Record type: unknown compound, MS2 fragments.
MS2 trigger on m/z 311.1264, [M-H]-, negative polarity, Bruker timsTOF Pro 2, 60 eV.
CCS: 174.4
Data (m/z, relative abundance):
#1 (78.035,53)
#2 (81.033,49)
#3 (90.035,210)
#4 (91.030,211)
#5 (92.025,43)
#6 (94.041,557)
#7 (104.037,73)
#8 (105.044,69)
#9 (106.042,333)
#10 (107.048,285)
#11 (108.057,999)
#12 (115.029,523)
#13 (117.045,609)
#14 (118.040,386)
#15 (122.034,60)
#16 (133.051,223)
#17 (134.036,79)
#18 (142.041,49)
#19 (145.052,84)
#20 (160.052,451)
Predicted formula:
C15H16N6O2
Output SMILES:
COC1CC(c2ncn[nH]2)N(C(=O)c2cc3cccn3cn2)C1
